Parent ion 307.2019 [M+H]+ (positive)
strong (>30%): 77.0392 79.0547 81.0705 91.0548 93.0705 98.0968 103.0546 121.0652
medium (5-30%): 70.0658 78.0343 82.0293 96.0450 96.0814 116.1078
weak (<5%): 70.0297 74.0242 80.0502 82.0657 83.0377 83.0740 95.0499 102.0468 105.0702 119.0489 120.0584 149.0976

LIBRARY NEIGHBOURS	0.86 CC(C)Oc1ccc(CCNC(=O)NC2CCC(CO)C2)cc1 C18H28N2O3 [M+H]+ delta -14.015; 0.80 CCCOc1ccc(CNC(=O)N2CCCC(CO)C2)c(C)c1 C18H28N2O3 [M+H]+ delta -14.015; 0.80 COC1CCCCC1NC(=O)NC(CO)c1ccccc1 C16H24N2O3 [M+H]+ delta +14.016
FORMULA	C17H26N2O3
PRECURSOR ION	C17H27N2O3+
FRAGMENTS	121.0652 C8H9O+; 103.0546 C8H7+; 98.0968 C6H12N+; 93.0705 C7H9+; 91.0548 C7H7+; 81.0705 C6H9+; 79.0547 C6H7+; 77.0392 C6H5+
SMILES	CCOc1ccc(CCNC(=O)N2CC(O)CCC2C)cc1
NAME	rac-(2R,5R)-N-[2-(4-ethoxyphenyl)ethyl]-5-hydroxy-2-methylpiperidine-1-carboxamide
INSTRUMENT	Bruker timsTOF Pro 2
COLLISION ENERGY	60 eV
CCS	172.6
